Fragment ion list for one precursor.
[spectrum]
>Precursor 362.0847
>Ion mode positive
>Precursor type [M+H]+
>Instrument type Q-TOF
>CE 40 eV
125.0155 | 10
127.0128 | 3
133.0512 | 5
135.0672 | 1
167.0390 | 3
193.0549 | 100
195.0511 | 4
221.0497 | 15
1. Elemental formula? C16H16ClN5OS
2. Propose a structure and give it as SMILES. CC(Sc1ncnc2c1cnn2C)C(=O)NCc1ccc(Cl)cc1
